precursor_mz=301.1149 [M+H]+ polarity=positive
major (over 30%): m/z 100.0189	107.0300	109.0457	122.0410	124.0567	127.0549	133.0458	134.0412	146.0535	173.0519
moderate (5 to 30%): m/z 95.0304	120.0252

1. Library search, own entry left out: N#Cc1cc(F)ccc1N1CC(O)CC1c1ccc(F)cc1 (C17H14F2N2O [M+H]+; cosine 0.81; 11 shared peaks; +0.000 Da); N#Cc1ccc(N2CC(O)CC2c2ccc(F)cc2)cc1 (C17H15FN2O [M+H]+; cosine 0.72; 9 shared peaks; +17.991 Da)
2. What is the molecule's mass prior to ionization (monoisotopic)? 300.1074
3. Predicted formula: C17H14F2N2O
4. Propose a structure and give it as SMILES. N#Cc1c(F)cccc1N1CC(O)CC1c1cccc(F)c1
5. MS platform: Bruker timsTOF Pro 2
6. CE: 60 eV
7. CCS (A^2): 162.8
